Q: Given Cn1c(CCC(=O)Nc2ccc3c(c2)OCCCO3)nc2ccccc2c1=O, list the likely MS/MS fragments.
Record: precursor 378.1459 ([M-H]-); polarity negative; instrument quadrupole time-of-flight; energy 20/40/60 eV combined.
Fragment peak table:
productMz: 108.0454; abundance: 8 / productMz: 120.0454; abundance: 11 / productMz: 134.0610; abundance: 24 / productMz: 164.0720; abundance: 11 / productMz: 183.0561; abundance: 10 / productMz: 198.0436; abundance: 36 / productMz: 213.0670; abundance: 63 / productMz: 378.1464; abundance: 100
CCS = 196.4
